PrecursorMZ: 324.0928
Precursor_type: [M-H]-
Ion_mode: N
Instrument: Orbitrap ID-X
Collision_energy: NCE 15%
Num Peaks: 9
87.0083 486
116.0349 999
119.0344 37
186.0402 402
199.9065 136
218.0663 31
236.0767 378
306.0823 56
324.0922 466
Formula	C11H19NO10
Smiles	C1(O)CC(O)(C(=O)O)OC(C(O)C(O)CO)C1NC(=O)CO
Name	3,5-Dideoxy-5-((Hydroxyacetyl)amino)-D-glycero-D-galacto-2-nonulosonic Acid
